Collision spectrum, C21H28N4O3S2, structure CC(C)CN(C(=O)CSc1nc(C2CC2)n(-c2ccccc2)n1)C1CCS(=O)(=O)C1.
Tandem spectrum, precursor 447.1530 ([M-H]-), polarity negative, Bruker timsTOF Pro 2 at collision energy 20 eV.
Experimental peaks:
mz,intensity,formula
200.0829,71,
216.0592,58,C11H10N3S-
255.1636,4,
329.1447,100,C17H21N4OS-
447.1537,3,C21H27N4O3S2-
CCS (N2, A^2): 214.0
